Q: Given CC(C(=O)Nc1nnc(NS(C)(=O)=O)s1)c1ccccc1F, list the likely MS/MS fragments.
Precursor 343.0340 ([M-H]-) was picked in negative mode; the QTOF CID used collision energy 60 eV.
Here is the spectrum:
71.979:10
72.987:49
87.974:8
103.969:11
114.001:25
115.008:100 "C2H3N4S-"
118.992:40
171.057:48
CCS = 179.4
